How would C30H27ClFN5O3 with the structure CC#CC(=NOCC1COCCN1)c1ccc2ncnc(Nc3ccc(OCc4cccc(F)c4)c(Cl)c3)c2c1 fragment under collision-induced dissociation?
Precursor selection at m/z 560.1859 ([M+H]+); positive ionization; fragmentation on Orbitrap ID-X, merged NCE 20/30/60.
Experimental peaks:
m/z 56.0493 145, 86.0597 174, 100.0753 301, 243.0195 138, 269.0352 323, 271.0510 1000, 303.0408 299, 322.0743 210, 337.0853 291, 352.0711 142, 461.1173 148, 560.1863 465
